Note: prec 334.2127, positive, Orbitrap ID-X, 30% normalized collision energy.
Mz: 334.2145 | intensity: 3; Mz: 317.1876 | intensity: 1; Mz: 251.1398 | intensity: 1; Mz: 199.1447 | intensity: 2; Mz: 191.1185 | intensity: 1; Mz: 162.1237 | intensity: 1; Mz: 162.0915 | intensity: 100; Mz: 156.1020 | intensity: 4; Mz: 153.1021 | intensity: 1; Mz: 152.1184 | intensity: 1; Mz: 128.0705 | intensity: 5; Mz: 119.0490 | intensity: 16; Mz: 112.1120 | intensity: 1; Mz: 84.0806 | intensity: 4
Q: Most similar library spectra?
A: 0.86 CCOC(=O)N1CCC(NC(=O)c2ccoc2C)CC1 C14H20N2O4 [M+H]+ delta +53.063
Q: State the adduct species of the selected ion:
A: [M+H]+
Q: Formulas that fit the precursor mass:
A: C18H27N3O3 (+0.5 ppm), C16H29F2N3S (+1.2 ppm), C13H28ClN7O (+3.1 ppm), C17H32ClNO3 (-4.9 ppm); 9 CHNOPSFCl formulas within 5 ppm
Q: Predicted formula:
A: C18H27N3O3
Q: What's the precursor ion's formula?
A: C18H28N3O3+
Q: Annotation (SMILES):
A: CCOC(=O)N1CCC(NCCNC(=O)c2ccccc2C)CC1
